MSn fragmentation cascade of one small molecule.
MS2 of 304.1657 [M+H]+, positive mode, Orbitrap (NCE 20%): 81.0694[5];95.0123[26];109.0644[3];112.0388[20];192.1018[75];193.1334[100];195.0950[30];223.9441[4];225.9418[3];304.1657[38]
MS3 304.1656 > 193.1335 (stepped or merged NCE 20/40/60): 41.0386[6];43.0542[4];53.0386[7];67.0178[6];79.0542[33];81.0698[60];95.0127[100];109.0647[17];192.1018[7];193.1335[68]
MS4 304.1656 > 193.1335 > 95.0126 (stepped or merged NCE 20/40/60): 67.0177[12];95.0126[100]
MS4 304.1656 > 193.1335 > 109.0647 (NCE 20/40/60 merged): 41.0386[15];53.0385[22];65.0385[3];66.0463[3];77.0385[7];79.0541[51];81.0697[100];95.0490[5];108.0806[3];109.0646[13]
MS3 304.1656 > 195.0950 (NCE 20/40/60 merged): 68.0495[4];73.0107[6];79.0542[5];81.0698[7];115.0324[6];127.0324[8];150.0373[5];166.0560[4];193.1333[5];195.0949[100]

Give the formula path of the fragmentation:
C16H22N3O3+ -(C5H5NO2)-> C11H17N2O+ -(C4H8N2)-> C7H9O+
From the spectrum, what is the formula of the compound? C16H21N3O3. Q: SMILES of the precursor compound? CC(C)c1noc(C2(NC(=O)c3ccoc3)CCCCC2)n1. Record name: N-{1-[3-(PROPAN-2-YL)-1,2,4-OXADIAZOL-5-YL]CYCLOHEXYL}FURAN-3-CARBOXAMIDE.
